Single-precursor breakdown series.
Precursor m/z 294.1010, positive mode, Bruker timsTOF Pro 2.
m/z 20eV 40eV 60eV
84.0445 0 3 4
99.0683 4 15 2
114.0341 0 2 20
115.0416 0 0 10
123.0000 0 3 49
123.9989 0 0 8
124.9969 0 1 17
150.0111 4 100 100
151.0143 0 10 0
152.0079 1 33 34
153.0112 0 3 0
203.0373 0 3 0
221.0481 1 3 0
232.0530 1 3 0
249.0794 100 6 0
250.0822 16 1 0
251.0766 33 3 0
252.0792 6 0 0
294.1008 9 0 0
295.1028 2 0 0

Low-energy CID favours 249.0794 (C13H14ClN2O+), whereas high-energy CID favours 150.0111 (C8H5ClN+).
{"adduct": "[M+H]+", "formula": "C14H16ClN3O2", "smiles": "CC1OCCN(Cc2ccc(Cl)cc2C#N)C1C(N)=O"}
